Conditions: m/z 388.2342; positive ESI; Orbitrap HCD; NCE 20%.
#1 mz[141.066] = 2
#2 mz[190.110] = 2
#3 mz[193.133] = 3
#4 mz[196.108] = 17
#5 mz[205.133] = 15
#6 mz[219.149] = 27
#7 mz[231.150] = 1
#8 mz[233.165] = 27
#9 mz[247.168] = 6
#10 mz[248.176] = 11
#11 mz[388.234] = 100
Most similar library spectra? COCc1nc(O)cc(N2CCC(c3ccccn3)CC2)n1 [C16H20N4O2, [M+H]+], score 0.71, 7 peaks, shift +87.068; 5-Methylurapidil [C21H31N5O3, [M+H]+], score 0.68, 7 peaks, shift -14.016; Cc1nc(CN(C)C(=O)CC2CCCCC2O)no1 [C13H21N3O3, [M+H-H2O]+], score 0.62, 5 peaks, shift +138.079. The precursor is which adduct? [M+H]+. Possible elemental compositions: C20H29N5O3 (-0.3 ppm), C17H30FN5O4 (-3.3 ppm), C17H35F2NO4S (+3.7 ppm), C17H36ClF2N3S (-4.5 ppm); 23 CHNOPSFCl formulas within 5 ppm. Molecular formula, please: C20H29N5O3. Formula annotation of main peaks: 233.165 C14H21N2O+, 219.149 C13H19N2O+, 196.108 C9H14N3O2+. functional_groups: methoxy, tertiary amine, aniline nitrogen, benzene ring, piperazine, pyrimidine. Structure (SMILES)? COc1ccccc1N1CCN(CCCNc2cc(=O)n(C)c(=O)n2C)CC1. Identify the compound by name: urapidil.
